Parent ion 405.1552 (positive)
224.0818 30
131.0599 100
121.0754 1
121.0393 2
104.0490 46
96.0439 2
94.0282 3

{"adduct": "[M+H]+", "formula": "C22H20N4O4", "fragments": "224.0818 C13H10N3O+; 104.0490 C7H6N+", "smiles": "COc1ccc(OC)c(NC(=O)Cn2cccc2-c2nnc(-c3ccccc3)o2)c1", "instrument": "Orbitrap ID-X", "collision_energy": "60% (normalized)"}
